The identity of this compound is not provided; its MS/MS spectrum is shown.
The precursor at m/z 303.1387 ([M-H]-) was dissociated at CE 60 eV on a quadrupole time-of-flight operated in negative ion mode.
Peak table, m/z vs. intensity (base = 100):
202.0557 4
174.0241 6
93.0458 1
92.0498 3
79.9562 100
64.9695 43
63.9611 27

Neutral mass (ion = [M-H]-): 303.1387 + 1.0073 = 304.1460 Da.
30 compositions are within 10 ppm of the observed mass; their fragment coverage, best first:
C13H24N2O4S +1.0 ppm, 100%
C9H20N8O2S +9.8 ppm, 40%
C11H23F3N2O2S +9.0 ppm, 38%
Note: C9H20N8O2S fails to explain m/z 79.9562, but C13H24N2O4S accounts for it as O3S-.
Given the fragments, C13H24N2O4S is the most plausible formula (+1.0 ppm; RDBE 3).
Subformula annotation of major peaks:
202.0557 C8H12NO3S-, loss of C5H11NO
174.0241 C6H8NO3S-, loss of C7H15NO
79.9562 O3S-, loss of C13H23N2O
64.9695 HO2S-, loss of C13H22N2O2
63.9611 O2S-, loss of C13H23N2O2
Matched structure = 3,3-dicyclobutyl-2-[(dimethylsulfamoyl)amino]propanoic acid, C13H24N2O4S, CN(C)S(=O)(=O)NC(C(=O)O)C(C1CCC1)C1CCC1
